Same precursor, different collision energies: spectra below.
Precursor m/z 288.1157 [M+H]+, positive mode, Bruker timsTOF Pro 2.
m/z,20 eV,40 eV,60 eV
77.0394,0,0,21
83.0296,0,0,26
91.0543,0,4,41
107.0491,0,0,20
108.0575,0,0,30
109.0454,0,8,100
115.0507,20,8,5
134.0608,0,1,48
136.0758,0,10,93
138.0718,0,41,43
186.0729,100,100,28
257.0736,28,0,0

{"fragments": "257.0736 C11H11F2N2O3+; 186.0729 C9H10F2NO+; 138.0718 C8H9FN+; 136.0758 C8H10NO+; 115.0507 C4H7N2O2+; 107.0491 C7H7O+; 91.0543 C7H7+", "formula": "C12H15F2N3O3", "smiles": "CNC(=O)NC(=O)CNc1cccc(OC(F)F)c1C"}
